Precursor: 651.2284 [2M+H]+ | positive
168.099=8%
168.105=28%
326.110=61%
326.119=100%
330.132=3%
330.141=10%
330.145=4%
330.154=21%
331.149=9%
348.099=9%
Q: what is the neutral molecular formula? C14H19N3O4S. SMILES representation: O=C(O)Cc1csc(NC(=O)CN2CCCCCCC2=O)n1. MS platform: Bruker timsTOF Pro 2. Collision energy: 20 eV. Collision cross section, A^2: 242.7.
